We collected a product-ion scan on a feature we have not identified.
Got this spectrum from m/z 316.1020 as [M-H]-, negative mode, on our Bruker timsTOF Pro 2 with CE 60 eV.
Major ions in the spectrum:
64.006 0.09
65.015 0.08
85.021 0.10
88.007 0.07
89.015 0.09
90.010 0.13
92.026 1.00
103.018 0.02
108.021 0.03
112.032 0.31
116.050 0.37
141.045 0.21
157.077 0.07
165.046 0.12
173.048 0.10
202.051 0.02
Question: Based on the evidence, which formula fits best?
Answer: C15H13F2N5O
Question: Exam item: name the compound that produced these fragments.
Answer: N-[1-(difluoromethyl)-1H-pyrazol-4-yl]-3-methyl-1-phenyl-1H-pyrazole-4-carboxamide
Question: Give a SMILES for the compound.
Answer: Cc1nn(-c2ccccc2)cc1C(=O)Nc1cnn(C(F)F)c1
